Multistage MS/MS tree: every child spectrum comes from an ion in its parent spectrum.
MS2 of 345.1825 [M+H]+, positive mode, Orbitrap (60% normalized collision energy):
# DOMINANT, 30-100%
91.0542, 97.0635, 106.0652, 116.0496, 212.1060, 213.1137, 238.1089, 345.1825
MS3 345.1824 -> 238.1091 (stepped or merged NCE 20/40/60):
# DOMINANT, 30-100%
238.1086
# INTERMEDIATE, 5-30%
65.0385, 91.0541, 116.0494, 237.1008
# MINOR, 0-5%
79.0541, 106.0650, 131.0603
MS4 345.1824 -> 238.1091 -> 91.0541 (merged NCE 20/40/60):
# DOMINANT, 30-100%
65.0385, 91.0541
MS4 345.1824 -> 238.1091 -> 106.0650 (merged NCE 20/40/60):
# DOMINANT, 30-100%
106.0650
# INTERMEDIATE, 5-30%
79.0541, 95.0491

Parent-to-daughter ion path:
C20H21N6+ -(C7H9N)-> C13H12N5+ -(C6H5N5)-> C7H7+
C20H21N6+ -(C7H9N)-> C13H12N5+ -(C6H4N4)-> C7H8N+
1. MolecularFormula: C20H20N6
2. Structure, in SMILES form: Cc1ccc(Nc2nc(Nc3ccccc3C)c3cnn(C)c3n2)cc1
